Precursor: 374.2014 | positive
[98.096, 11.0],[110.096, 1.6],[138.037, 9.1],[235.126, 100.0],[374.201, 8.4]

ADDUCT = [M+H]+
FORMULA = C19H27N5OS
PRECURSOR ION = C19H28N5OS+
SMILES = COc1nccnc1N(C)CC1CCN(Cc2nc3c(s2)CCC3)CC1
INSTRUMENT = Orbitrap ID-X
COLLISION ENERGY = 20% (normalized)
